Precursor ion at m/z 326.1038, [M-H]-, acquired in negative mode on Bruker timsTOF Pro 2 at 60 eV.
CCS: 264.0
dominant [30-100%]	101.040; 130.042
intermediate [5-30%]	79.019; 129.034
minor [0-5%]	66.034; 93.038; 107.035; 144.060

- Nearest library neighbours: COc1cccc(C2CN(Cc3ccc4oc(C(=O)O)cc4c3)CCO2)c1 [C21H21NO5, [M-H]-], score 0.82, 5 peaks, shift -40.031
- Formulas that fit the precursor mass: C18H17NO5 (+1.2 ppm), C11H14F5N5O (-2.4 ppm), C12H26NO3PS2 (+5.8 ppm); 54 CHNOPSFCl formulas within 10 ppm
- Deduce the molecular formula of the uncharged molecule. C18H17NO5
- What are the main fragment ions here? 130.042 C9H6O-, 129.034 C9H5O-, 101.040 C8H5-
- RDB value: 11
- Which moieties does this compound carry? carboxylic acid; tertiary amine; benzene ring; morpholine; furan
- Deduced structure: O=C(O)c1cc2cc(CN3CCOC(c4ccco4)C3)ccc2o1
